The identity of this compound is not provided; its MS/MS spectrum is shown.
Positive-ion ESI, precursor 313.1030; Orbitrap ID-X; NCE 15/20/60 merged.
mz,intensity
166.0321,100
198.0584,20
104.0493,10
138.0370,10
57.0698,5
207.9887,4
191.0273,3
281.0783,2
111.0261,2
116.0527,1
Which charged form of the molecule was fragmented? [M+H]+
Candidate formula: C14H20N2O2S2
Any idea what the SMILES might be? CCCCNC(=S)Nc1sc2c(c1C(=O)OC)CCC2
